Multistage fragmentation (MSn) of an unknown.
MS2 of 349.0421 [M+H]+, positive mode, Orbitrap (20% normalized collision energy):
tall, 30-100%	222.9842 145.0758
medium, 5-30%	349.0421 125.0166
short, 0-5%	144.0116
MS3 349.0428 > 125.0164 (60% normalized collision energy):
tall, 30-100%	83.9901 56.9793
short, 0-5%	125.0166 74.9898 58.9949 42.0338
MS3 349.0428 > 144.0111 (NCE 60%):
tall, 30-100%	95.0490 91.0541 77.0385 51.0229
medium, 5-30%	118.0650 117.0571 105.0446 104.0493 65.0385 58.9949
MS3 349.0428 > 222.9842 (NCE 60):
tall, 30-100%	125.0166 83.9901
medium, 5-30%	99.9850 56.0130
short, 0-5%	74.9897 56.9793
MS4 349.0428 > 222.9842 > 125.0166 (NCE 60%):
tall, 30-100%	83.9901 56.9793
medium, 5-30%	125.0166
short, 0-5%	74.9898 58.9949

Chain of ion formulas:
C14H13N4O3S2+ -(C9H8N2O3S)-> C5H5N2S+
Formula	C14H12N4O3S2
Smiles	O=S(=O)(NC(=O)c1cnc(C)s1)c1cnn(-c2ccccc2)c1
